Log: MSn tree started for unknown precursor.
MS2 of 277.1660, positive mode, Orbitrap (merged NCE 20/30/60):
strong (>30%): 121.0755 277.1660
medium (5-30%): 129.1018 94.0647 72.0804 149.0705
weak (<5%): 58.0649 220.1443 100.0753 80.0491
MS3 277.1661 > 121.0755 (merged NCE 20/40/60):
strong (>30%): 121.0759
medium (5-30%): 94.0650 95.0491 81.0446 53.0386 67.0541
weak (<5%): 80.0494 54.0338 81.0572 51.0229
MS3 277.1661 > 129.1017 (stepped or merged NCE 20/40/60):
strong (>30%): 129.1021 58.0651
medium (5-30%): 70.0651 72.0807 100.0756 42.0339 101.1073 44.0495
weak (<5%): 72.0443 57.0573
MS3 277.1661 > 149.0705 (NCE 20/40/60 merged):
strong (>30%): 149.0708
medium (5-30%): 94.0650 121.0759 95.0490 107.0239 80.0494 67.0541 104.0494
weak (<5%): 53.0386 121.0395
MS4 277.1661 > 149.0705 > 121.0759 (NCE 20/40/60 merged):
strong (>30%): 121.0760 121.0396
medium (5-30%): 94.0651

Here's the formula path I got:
C14H21N4O2+ -(C7H12N2O2)-> C7H9N2+
C14H21N4O2+ -(C8H8N2O)-> C6H13N2O+
C14H21N4O2+ -(C6H12N2O)-> C8H9N2O+ -(CO)-> C7H9N2+
1. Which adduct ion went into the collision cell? [M+H]+
2. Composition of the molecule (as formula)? C14H20N4O2
3. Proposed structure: [nH]1ncc2c1CCCC2C(=O)N1CC(=O)N(C)C(C)C1
